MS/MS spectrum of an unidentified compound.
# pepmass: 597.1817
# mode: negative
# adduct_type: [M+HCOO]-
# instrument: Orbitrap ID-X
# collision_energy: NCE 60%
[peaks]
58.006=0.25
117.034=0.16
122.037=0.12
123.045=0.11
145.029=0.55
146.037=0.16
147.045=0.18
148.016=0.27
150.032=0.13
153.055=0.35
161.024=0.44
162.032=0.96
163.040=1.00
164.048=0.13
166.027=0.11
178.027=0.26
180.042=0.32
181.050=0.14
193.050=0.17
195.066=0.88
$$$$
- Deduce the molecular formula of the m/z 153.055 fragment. C8H9O3-
- Identify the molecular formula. C26H32O13
- NPClassifier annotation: Shikimates and Phenylpropanoids > Lignans
- Predicted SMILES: COc1cc(C2OCC3(O)C(c4ccc(OC5OC(CO)C(O)C(O)C5O)c(OC)c4)OCC23O)ccc1O
- Compound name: Prinsepiol-4-O-Beta-D-Glucopyranoside
